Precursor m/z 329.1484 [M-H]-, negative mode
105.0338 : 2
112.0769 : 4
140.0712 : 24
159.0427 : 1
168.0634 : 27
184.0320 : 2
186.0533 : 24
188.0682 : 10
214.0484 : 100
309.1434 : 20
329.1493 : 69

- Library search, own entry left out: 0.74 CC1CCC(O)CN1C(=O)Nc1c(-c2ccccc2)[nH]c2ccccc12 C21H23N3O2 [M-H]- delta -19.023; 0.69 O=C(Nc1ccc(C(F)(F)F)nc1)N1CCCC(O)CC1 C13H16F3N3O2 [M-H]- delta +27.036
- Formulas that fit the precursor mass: C16H21F3N2O2 (+0.5 ppm), C13H28ClFN2O2S (+3.9 ppm), C12H28FN2O3PS (+4.4 ppm), C18H22N2O4 (-6.9 ppm), C10H24ClFN6O3 (-7.8 ppm); 45 CHNOPSFCl formulas within 10 ppm
- Based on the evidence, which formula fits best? C16H21F3N2O2
- Annotated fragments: 309.1434 C16H19F2N2O2-, 214.0484 C10H7F3NO-, 188.0682 C9H9F3N-, 186.0533 C9H7F3N-, 168.0634 C9H8F2N-, 140.0712 C7H10NO2-, 112.0769 C6H10NO-
- Assigned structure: Cc1cc(C(F)(F)F)ccc1CNC(=O)NC1CCC(CO)C1
- Which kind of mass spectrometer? Bruker timsTOF Pro 2
- Energy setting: 20 eV
- CCS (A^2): 178.0
